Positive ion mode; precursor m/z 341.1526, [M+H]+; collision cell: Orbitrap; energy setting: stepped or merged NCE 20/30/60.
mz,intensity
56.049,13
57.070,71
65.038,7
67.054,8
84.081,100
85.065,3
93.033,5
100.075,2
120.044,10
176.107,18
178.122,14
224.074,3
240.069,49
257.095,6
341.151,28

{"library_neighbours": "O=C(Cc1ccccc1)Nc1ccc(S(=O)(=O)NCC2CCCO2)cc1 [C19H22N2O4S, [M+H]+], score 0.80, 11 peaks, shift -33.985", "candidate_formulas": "C11H22ClF5N4 (0.0 ppm), C9H19ClF2N10 (+0.7 ppm), C16H24N2O4S (-1.0 ppm), C10H25N6O3PS (+2.0 ppm), C9H24N8O2S2 (-3.1 ppm); 31 CHNOPSFCl formulas within 5 ppm", "formula": "C16H24N2O4S", "precursor_ion": "C16H25N2O4S+", "smiles": "c1cc(NC(=O)C(C)(C)C)ccc1S(=O)(=O)NCC1CCCO1"}
